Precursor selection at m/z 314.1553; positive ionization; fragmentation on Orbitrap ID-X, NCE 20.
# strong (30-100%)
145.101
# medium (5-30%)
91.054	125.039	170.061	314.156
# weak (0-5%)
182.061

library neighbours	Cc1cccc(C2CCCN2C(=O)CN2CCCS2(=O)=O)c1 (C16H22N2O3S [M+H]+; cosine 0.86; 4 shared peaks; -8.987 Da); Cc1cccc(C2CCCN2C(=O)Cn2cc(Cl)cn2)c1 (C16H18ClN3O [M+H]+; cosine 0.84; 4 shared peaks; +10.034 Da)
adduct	[M+H-H2O]+
candidate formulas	C19H22FNO3 (+0.7 ppm), C12H22FN7OS (-1.4 ppm), C14H23ClFN5O (+3.2 ppm), C14H22F5NO2 (+4.6 ppm); 20 CHNOPSFCl formulas within 5 ppm
formula	C19H22FNO3
precursor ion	C19H21FNO2+
diagnostic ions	91.054 = benzyl/tropylium
smiles	CC(O)(CCc1ccccc1)CNC(=O)COc1ccc(F)cc1
